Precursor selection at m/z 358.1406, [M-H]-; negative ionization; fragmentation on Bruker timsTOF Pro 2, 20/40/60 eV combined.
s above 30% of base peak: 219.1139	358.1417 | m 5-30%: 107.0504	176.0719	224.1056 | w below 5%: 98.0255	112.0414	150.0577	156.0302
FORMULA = C18H21N3O5
SMILES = C1(=O)CCC(=O)N1CC(=O)N1CCN(C(=O)c2ccc(C)cc2O)CC1
